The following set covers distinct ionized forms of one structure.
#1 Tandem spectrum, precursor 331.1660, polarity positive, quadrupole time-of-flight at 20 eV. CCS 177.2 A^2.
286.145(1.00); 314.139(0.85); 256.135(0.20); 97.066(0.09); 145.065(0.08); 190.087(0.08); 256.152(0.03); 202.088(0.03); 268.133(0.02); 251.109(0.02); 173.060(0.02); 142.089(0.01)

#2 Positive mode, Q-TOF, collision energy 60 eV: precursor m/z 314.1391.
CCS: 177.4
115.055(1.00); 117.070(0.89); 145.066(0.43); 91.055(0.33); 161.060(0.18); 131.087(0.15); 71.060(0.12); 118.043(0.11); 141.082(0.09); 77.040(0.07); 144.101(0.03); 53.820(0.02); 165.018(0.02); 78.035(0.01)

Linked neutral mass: 330.1587 from 331.1660 as [M+H]+; 330.1584 from 314.1391 as [M+H-NH3]+
1. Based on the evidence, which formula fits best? C18H22N2O4
2. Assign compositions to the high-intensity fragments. from the [M+H-NH3]+ precursor, 161.060 C10H9O2+; 145.066 C10H9O+; 117.070 C9H9+; 115.055 C9H7+; 91.055 C7H7+
3. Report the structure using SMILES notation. CC(C(=O)NCC1(C(N)=O)CCOCC1)c1cc2ccccc2o1
